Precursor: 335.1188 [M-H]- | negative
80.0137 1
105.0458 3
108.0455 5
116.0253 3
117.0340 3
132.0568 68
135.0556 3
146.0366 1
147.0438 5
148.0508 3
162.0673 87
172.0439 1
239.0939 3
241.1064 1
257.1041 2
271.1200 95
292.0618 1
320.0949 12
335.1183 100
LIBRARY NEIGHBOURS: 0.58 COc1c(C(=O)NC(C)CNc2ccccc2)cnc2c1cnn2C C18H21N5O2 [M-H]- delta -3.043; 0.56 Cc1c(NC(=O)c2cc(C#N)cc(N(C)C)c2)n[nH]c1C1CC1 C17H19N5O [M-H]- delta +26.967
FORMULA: C15H20N4O3S
NEUTRAL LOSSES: CH3 (a methyl radical) to 320.0949
SMILES: COc1c(C(=O)NCC2(S(C)=O)CCC2)cnc2c1cnn2C
INSTRUMENT: Bruker timsTOF Pro 2
COLLISION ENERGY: 20/40/60 eV combined
CCS: 181.5
